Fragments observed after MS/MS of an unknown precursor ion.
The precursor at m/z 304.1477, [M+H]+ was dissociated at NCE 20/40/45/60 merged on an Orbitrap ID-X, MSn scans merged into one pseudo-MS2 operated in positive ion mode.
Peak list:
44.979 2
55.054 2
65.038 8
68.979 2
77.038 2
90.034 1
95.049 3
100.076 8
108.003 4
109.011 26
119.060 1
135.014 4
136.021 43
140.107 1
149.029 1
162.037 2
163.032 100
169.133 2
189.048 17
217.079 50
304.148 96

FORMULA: C16H21N3OS
SMILES: OC1CCN(C2CCN(c3nc4ccccc4s3)CC2)C1
